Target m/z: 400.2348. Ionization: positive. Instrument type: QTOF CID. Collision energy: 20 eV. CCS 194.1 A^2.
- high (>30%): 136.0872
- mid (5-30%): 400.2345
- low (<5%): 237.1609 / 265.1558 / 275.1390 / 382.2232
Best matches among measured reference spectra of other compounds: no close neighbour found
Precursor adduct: [M+H]+
From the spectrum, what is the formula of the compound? C21H29N5O3
Top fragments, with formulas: 275.1390 C15H19N2O3+; 237.1609 C13H21N2O2+; 136.0872 C7H10N3+
Output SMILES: C(=O)(C1NCCc2c1cnn2C)N1CCC(Nc2cc(OC)cc(OC)c2)CC1
